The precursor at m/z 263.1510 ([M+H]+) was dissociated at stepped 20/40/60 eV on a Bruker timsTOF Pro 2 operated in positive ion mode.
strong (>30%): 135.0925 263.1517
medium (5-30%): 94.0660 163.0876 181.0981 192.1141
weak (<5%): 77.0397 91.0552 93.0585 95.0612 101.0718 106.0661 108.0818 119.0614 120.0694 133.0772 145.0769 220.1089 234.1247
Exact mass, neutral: 262.1430
Report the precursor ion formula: C13H19N4O2+
Label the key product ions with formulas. 220.1089 C11H14N3O2+, 192.1141 C10H14N3O+, 181.0981 C9H13N2O2+, 163.0876 C9H11N2O+, 135.0925 C8H11N2+, 133.0772 C8H9N2+, 94.0660 C6H8N+, 93.0585 C6H7N+
What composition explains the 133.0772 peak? C8H9N2+
Product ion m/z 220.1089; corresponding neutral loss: C2H5N
Identify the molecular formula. C13H18N4O2
Index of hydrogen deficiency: 7
Substructures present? amide; lactam; pyrazole
2D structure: CN1CN(C(=O)C2CCc3cnn(C)c3C2)CC1=O
What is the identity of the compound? 3-methyl-1-(1-methyl-4,5,6,7-tetrahydro-1H-indazole-6-carbonyl)imidazolidin-4-one
